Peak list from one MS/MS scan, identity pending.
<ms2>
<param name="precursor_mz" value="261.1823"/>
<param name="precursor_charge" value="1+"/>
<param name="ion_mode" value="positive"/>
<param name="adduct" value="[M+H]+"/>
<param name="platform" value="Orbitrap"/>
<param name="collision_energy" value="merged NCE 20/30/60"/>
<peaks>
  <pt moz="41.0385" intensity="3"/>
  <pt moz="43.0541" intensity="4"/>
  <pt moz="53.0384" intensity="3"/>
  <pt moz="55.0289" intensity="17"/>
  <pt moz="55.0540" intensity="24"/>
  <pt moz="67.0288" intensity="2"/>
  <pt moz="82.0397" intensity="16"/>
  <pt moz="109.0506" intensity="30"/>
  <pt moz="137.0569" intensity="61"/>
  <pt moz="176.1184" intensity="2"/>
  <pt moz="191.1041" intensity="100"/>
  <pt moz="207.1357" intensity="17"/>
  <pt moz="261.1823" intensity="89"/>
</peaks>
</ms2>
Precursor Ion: C13H21N6+
Formula: C13H20N6
Rdbe: 7
Groups: aniline nitrogen, pyrimidine
Smiles: CCC(CC)Nc1ncnc2c1nnn2CC1CC1
